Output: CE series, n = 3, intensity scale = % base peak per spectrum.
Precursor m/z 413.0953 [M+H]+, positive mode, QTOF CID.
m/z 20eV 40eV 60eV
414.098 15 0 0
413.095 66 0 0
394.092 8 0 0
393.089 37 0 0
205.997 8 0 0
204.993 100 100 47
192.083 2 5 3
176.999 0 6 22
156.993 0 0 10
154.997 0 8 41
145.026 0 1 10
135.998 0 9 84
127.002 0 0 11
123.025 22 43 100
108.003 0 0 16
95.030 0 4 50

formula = C19H16F4N2O2S
smiles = C1CN(C(=O)c2ccccc2SC(F)(F)F)CCN1C(=O)c1ccccc1F
name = 1-(2-fluorobenzoyl)-4-{2-[(trifluoromethyl)sulfanyl]benzoyl}piperazine
